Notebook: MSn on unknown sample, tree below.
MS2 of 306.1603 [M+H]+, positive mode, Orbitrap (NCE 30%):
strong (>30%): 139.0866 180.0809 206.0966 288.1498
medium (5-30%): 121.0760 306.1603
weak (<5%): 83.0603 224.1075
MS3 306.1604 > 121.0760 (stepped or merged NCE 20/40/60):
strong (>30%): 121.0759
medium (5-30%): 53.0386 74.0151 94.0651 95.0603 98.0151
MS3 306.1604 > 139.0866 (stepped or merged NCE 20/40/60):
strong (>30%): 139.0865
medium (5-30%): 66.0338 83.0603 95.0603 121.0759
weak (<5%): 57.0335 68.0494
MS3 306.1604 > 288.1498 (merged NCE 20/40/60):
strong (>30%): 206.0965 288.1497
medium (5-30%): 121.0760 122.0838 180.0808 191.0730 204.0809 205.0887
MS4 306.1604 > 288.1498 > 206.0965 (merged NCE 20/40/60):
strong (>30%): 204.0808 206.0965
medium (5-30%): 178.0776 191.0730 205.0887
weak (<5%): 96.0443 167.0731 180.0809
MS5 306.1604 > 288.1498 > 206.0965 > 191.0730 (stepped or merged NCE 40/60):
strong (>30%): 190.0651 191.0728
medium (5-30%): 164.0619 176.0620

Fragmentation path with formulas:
C19H20N3O+ -(C12H11NO)-> C7H9N2+
C19H20N3O+ -(C12H9N)-> C7H11N2O+
C19H20N3O+ -(H2O)-> C19H18N3+ -(C4H6N2)-> C15H12N+ -(CH3)-> C14H9N+
Composition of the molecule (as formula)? C19H19N3O
Inferred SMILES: Cc1ccn(CC(O)Cn2c3ccccc3c3ccccc32)n1
